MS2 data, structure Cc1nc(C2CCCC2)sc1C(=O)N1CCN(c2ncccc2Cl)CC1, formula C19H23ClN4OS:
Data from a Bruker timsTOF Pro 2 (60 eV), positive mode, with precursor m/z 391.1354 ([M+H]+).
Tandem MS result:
166.0695 100
113.0429 60
194.0644 47
155.0381 41
96.0813 27
98.0069 19
79.0549 17
182.0497 15
